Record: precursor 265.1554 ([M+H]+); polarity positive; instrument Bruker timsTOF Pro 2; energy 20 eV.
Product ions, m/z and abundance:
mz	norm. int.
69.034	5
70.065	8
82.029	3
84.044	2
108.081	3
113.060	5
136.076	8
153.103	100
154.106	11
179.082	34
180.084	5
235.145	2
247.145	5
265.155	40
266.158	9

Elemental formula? C14H20N2O3. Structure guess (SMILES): CC1OCCC1C(=O)N1CCCC1c1cc(C)no1.
